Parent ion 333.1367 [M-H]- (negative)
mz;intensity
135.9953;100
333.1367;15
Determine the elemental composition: C18H23ClN2O2. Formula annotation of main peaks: 135.9953 C7H3ClN-. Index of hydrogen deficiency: 8. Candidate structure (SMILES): CCC(CC)C1CC(NC(=O)c2ccc(C#N)c(Cl)c2)CCO1. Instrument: Orbitrap ID-X. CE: NCE 30%.
